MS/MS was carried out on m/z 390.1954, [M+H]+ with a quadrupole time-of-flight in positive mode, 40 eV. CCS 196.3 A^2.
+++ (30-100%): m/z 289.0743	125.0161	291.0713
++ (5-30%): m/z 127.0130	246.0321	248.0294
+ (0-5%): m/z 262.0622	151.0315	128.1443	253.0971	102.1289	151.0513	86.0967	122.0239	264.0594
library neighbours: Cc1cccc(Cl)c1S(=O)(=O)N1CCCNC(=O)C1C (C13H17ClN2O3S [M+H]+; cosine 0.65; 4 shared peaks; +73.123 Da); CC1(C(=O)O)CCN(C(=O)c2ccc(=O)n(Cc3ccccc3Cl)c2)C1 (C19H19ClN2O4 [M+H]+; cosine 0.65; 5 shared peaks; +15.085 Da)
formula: C21H28ClN3O2
fragments: 289.0743 C15H14ClN2O2+; 246.0321 C13H9ClNO2+; 125.0161 C7H6Cl+
smiles: C(CNC(=O)c1ccc(=O)n(Cc2ccccc2Cl)c1)N(C(C)C)C(C)C
